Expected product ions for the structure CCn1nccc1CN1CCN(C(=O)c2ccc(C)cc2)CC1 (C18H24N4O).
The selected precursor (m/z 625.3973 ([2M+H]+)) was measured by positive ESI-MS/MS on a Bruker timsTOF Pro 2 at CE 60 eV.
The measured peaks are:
109.077 , 100 C6H9N2+;
81.045 , 19 C4H5N2+;
119.050 , 16 C8H7O+;
217.131 , 2 C13H17N2O+
